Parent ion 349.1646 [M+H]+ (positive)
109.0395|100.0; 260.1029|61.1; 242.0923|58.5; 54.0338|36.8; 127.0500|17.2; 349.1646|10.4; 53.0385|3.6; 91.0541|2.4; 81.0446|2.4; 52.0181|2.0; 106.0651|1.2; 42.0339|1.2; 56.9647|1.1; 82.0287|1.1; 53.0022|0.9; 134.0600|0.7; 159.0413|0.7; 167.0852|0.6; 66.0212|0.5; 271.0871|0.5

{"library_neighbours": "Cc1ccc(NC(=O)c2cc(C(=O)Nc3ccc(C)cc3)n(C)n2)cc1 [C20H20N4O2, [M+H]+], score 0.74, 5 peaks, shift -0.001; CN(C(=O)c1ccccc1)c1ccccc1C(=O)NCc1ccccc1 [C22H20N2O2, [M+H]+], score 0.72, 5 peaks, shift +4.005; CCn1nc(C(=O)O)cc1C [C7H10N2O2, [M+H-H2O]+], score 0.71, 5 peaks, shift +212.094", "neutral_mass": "348.1586", "candidate_formulas": "C20H20N4O2 (-3.7 ppm), C12H21FN6O5 (+4.5 ppm), C12H22ClFN8O (-4.6 ppm); 32 CHNOPSFCl formulas within 5 ppm", "formula": "C20H20N4O2", "precursor_ion": "C20H21N4O2+", "smiles": "Cc1ccccc1NC(=O)c1cc(C(=O)Nc2ccccc2C)n(C)n1", "instrument": "Orbitrap ID-X, MSn scans merged into one pseudo-MS2", "collision_energy": "stepped or merged NCE 20/30/40/60"}
